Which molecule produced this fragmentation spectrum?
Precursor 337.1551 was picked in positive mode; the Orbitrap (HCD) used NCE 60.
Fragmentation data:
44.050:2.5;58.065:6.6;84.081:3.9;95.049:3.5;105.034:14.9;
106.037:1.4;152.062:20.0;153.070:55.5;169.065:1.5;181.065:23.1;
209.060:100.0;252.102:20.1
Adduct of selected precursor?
[M+H]+
So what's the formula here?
C20H20N2O3
Structure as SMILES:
CC1(C)C(=O)NCCN1C(=O)c1ccc(C(=O)c2ccccc2)cc1
